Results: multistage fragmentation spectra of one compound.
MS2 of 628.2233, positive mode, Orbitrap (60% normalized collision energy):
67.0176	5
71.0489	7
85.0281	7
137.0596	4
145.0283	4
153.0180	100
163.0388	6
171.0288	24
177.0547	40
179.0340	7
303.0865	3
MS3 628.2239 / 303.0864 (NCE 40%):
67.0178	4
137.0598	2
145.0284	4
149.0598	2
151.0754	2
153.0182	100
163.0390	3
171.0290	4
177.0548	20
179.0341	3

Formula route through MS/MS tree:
C28H38NO15+, minus C12H23NO9 gives C16H15O6+
1. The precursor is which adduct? [M+NH4]+
2. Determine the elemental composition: C28H34O15
3. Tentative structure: c1c(C2CC(=O)c3c(O)cc(OC4OC(COC5OC(C)C(O)C(O)C5O)C(O)C(O)C4O)cc3O2)ccc(OC)c1O
4. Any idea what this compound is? hesperidin
5. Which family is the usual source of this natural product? Rutaceae
